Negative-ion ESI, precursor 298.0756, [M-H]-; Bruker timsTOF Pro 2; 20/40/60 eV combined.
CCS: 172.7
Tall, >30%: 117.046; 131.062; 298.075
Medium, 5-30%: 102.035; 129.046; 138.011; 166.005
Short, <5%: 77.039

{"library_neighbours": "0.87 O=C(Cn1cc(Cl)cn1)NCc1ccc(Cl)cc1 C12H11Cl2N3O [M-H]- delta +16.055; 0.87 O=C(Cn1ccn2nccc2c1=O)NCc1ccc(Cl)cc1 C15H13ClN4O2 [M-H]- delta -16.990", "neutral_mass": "299.0825", "formula": "C16H14ClN3O", "fragments": "166.005 C8H5ClNO-, 138.011 C7H5ClN-, 131.062 C8H7N2-, 129.046 C8H5N2-, 117.046 C7H5N2-", "smiles": "O=C(Cn1cnc2ccccc21)NCc1ccc(Cl)cc1"}
